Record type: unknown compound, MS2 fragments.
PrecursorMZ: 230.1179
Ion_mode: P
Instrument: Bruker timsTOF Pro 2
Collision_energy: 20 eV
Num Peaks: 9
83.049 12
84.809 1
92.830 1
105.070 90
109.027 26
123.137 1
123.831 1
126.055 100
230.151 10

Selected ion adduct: [M+H-2H2O]+
From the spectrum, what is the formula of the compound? C14H19NO4
Molecular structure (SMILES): CCc1cc(C)c(C(=O)NC(C)(C(=O)O)C2CC2)o1
Chemical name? 2-cyclopropyl-2-[(5-ethyl-3-methylfuran-2-yl)formamido]propanoic acid
